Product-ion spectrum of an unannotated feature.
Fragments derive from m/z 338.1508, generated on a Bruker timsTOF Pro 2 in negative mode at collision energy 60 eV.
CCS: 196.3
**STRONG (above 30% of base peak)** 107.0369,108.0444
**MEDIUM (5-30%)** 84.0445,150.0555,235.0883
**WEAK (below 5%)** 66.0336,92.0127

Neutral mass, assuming [M-H]-: 338.1508 + 1.0073 = 339.1581 Da.
Formula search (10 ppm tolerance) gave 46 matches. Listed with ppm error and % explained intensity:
C9H19F2N9O3 +0.5 ppm, 100%
C19H21N3O3 -0.6 ppm, 100%
C15H17N9O +7.3 ppm, 100%
The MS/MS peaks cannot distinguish C19H21N3O3 from C15H17N9O. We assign C19H21N3O3 (-0.6 ppm error, RDBE 11).
Explaining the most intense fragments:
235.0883 C15H11N2O-, loss of C4H9NO2
150.0555 C8H8NO2-, loss of C11H12N2O
108.0444 C6H6NO-, loss of C13H14N2O2
107.0369 C6H5NO-, loss of C13H15N2O2
92.0127 C5H2NO-, loss of C14H18N2O2
84.0445 C4H6NO-, loss of C15H14N2O2
66.0336 C4H4N-, loss of C15H16N2O3
ID: c1cccc(C(CN2CCCC2=O)NC(=O)c2ccc(C)[nH]c2=O)c1  FORMULA: C19H21N3O3
